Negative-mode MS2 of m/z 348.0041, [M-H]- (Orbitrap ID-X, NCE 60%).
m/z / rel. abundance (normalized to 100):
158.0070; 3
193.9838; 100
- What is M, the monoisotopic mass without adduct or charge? 349.0110
- Formula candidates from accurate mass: C10H9F2N5O3S2 (-0.3 ppm), C10H15ClF2NO4PS (-0.6 ppm), C15H12ClN3OS2 (+1.0 ppm), C9H9Cl2F4N5O (-1.9 ppm); 54 CHNOPSFCl formulas within 5 ppm
- State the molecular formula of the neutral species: C15H12ClN3OS2
- Looking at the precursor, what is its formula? C15H11ClN3OS2-
- Major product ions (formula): 193.9838 C9H5ClNS-
- Report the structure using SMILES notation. CC(=O)Nc1nc(CSc2ccnc3cc(Cl)ccc23)cs1
